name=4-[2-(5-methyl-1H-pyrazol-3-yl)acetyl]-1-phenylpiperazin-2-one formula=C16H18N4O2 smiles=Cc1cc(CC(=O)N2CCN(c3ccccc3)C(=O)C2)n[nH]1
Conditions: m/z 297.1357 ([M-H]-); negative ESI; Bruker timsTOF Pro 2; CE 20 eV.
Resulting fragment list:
mz,intensity,formula
82.0298,5,C4H4NO-
121.0408,16,C6H5N2O-
160.0882,4,C9H10N3-
175.0880,100,C10H11N2O-
178.0990,4,C9H12N3O-
204.0782,82,C10H10N3O2-
214.0985,16,
297.1351,12,C16H17N4O2-
CCS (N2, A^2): 183.3
